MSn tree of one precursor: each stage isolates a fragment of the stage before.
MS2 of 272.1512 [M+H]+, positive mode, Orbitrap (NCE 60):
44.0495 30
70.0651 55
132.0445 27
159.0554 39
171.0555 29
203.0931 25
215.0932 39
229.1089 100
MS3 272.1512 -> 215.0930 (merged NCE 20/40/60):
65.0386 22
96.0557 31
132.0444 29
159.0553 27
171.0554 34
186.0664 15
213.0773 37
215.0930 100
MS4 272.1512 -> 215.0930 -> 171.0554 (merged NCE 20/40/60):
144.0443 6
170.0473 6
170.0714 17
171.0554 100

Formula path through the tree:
C14H18N5O+ -(C3H7N)-> C11H11N4O+ -(CH4N2)-> C10H7N2O+
formula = C14H17N5O
class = Organoheterocyclic compounds > Diazines > Pyridazines and derivatives
name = SMARCA-BD ligand 1 for Protac
smiles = Nc1nnc(-c2ccccc2O)cc1N1CCNCC1
